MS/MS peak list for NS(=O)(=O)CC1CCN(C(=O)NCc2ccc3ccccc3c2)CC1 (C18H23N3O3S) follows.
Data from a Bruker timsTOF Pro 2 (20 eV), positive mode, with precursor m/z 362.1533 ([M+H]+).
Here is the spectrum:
30-100%: 179.0857 362.1537 [C18H24N3O3S+] 141.0705 [C11H9+] 205.0648 | 5-30%: 181.0832 | 0-5%: 162.0584 [C6H12NO2S+] 319.1475 [C17H23N2O2S+] 98.0963 [C6H12N+]
